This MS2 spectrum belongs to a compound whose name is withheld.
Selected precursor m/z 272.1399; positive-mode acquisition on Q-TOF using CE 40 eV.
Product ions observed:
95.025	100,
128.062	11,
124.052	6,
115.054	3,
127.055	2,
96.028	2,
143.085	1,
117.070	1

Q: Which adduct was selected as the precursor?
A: [M+H]+
Q: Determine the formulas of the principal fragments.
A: 128.062 C10H8+, 124.052 C5H6N3O+, 95.025 C4H3N2O+
Q: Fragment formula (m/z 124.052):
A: C5H6N3O+
Q: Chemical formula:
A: C15H17N3O2
Q: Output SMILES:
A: c1(C2OCCC2CNC(=O)c2cc[nH]n2)ccccc1
Q: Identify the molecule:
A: N-{[(2S,3R)-2-phenyloxolan-3-yl]methyl}-1H-pyrazole-3-carboxamide
